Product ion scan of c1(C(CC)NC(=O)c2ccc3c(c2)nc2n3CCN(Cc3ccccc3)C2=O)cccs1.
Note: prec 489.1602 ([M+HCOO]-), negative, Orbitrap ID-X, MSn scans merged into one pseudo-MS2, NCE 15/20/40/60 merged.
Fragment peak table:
**abundant (> 30 %)** 44.998
**less abundant (5–30 %)** 443.153 [C25H23N4O2S-], 226.098 [C13H12N3O-], 82.996 [C4H3S-]
**low abundance (≤ 5 %)** 41.998 [CNO-]
